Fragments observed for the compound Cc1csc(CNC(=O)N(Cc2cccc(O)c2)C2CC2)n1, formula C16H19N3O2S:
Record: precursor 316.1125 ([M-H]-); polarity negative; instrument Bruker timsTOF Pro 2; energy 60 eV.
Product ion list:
MAJOR (> 30 %)	106.0428, 98.0069
MODERATE (5–30 %)	107.0502, 118.0287, 118.0331
MINOR (≤ 5 %)	132.0441
Ion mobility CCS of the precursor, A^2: 178.2
